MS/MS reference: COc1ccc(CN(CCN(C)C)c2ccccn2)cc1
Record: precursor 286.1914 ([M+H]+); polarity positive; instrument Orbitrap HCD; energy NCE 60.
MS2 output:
MZ, Relative
121.064, 100
95.049, 5
91.054, 7
78.046, 2
